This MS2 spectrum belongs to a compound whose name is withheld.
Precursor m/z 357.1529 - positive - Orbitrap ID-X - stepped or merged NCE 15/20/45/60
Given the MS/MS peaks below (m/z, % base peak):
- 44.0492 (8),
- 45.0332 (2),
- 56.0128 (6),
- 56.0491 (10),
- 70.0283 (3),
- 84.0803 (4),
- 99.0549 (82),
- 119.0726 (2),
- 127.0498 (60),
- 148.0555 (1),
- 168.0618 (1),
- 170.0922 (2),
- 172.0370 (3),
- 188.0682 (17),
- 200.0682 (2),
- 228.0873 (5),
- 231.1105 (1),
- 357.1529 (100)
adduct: [M+H]+
neutral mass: 356.1460
precursor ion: C16H20F3N4O2+
fragments: 228.0873 C11H11F3N2+; 188.0682 C9H9F3N+; 127.0498 C5H7N2O2+; 99.0549 C4H7N2O+; 84.0803 C5H10N+; 56.0491 C3H6N+; 56.0128 C2H2NO+; 44.0492 C2H6N+
formula: C16H19F3N4O2
rdbe: 8
groups: imide, tertiary amine, aniline nitrogen, urea, benzene ring, piperazine, trifluoromethyl
smiles: O=C1CNC(=O)N1CCN1CCN(c2cccc(C(F)(F)F)c2)CC1
